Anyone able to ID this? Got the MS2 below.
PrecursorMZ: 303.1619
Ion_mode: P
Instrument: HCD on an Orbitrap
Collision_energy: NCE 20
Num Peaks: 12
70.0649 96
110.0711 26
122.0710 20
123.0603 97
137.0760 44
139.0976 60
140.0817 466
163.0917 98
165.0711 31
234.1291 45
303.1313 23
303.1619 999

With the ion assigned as [M+H]+, the free molecule has mass 303.1619 - 1.0073 = 302.1546.
11 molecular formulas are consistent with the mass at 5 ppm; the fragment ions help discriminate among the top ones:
C8H21ClF2N8 +0.2 ppm, 27%
C16H19FN4O +1.1 ppm, 100%
C13H20F2N4O2 -2.7 ppm, 95%
C14H24FN2O2P -4.4 ppm, 37%
C15H24ClFN2O -5.0 ppm, 29%
Formula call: C16H19FN4O | +1.1 ppm | RDBE 9
Which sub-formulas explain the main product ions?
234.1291 C14H17FNO+, loss of C2H3N3
139.0976 C6H11N4+, loss of C10H9FO
137.0760 C9H10F+, loss of C7H10N4O
123.0603 C8H8F+, loss of C8H12N4O
70.0649 C4H8N+, loss of C12H12FN3O
Bond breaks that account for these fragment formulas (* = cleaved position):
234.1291 *CC1CN(C(=O)CCc2ccc(F)c(C)c2)C1
139.0976 *N1CC(Cn2ccnn2)C1
137.0760 *CCc1ccc(F)c(C)c1
123.0603 *Cc1ccc(F)c(C)c1
Best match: Cc1cc(CCC(=O)N2CC(Cn3ccnn3)C2)ccc1F [C16H19FN4O]
